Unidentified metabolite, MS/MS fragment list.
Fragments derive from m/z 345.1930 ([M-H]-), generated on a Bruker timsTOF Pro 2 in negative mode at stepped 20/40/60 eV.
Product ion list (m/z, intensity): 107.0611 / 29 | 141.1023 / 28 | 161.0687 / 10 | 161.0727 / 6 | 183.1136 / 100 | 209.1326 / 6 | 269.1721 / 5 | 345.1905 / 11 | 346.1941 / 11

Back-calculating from [M-H]-, 345.1930 + 1.0073 yields a neutral mass of 346.2003 Da.
10 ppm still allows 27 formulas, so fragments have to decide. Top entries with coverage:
C18H26N4O3 -0.6 ppm, 94%
C12H27N8O2P +2.4 ppm, 94%
C11H26N10OS -2.6 ppm, 94%
C11H23FN10O2 +3.8 ppm, 94%
Coverage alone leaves C18H26N4O3 and C12H27N8O2P tied. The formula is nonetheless C18H26N4O3 (-0.6 ppm, RDBE 8).
Taking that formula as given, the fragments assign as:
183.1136 C9H15N2O2-, loss of C9H10N2O
161.0727 C9H9N2O-, loss of C9H16N2O2
141.1023 C7H13N2O-, loss of C11H12N2O2
107.0611 C6H7N2-, loss of C12H18N2O3
Candidate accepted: CC(=O)NC(C(=O)NCCC(=O)Nc1cccc(C)n1)C1CCCC1, C18H26N4O3.
